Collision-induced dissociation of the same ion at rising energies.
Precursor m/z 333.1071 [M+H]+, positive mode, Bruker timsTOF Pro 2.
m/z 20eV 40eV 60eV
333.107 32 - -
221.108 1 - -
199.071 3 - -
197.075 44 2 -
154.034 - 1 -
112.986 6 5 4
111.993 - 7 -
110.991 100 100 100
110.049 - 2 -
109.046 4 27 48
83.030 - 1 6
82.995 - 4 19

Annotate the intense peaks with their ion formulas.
197.075 C9H13N2OS+, 109.046 C7H6F+, 82.995 C4H3S+
Assigned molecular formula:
C17H17FN2O2S
Top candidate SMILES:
s1ccc(C(=O)N2CCN(C(=O)Cc3ccccc3F)CC2)c1
